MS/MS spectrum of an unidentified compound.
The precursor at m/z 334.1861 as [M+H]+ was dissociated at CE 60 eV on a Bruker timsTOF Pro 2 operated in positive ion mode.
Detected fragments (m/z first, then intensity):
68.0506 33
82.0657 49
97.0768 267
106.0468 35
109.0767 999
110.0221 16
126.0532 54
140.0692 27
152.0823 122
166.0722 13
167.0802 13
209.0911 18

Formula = C14H22F3N5O
Smiles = C(F)(F)(F)CN1CCN(C(=O)NCc2c(C)n[nH]c2C)CC1C
